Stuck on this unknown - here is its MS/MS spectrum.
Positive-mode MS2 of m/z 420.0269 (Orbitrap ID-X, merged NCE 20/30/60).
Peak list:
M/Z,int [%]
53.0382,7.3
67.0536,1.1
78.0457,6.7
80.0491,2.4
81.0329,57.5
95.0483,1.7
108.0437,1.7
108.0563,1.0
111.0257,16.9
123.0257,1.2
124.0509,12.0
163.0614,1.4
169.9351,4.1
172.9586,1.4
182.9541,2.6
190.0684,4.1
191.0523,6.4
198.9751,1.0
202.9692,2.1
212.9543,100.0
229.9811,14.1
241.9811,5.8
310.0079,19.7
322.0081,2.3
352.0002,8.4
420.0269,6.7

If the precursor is [M+H]+, then M = 420.0269 - 1.0073 = 419.0196 Da.
The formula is C19H18BrNO3S (+1.3 ppm, RDBE 11).
Subformula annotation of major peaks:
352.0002 C15H15BrNO2S+, loss of C4H4O
310.0079 C13H13BrNO3+, loss of C6H6S
229.9811 C8H9BrNO2+, loss of C11H10OS
212.9543 C8H6BrO2+, loss of C11H13NOS
191.0523 C11H11OS+, loss of C8H8BrNO2
111.0257 C6H7S+, loss of C13H12BrNO3
81.0329 C5H5O+, loss of C14H14BrNO2S
78.0457 C6H6+, loss of C13H13BrNO3S
53.0382 C4H5+, loss of C15H14BrNO3S
Cleavage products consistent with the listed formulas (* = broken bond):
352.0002 *CN(CCc1cccs1)C(=O)c1cc(OC)ccc1Br
310.0079 *N(Cc1ccoc1)C(=O)c1cc(OC)ccc1Br
229.9811 *N(*)C(=O)c1cc(OC)ccc1Br
212.9543 *C(=O)c1cc(OC)ccc1Br
Everything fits COc1ccc(Br)c(C(=O)N(CCc2cccs2)Cc2ccoc2)c1, a C19H18BrNO3S molecule.
